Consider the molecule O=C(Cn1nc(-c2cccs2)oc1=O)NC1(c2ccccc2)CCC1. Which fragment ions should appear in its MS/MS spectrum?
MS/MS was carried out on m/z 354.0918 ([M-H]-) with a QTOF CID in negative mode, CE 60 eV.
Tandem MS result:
74.004 80
77.041 22 C6H5-
82.997 68 C4H3S-
97.004 22 C3HN2O2-
107.992 100
118.066 18 C8H8N-
157.054 16 C10H7NO-
159.054 13
Collision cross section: 189.3
